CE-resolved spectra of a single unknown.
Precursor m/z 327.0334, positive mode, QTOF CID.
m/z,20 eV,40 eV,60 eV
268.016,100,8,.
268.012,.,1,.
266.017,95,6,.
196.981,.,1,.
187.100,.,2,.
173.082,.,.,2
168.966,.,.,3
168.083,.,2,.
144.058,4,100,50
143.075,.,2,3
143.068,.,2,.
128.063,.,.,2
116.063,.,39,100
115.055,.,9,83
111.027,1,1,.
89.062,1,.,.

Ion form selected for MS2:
[M+H]+
Deduce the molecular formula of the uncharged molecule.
C13H15BrN2O3
Any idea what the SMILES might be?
NC(=O)OCCNC(=O)C1CC1c1cccc(Br)c1
Give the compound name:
2-{[2-(3-bromophenyl)cyclopropyl]formamido}ethyl carbamate
